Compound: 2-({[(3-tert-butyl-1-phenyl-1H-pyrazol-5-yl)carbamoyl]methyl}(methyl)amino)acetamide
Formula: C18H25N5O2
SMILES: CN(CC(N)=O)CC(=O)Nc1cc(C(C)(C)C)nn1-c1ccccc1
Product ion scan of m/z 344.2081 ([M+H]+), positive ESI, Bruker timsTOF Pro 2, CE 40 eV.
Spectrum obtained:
216.1501 100 C13H18N3+
101.0718 42 C4H9N2O+
242.1291 30 C14H16N3O+
228.1505 27 C14H18N3+
160.0878 24 C9H10N3+
172.0875 7 C10H10N3+
73.0766 6 C3H9N2+
299.1878 3 C17H23N4O+
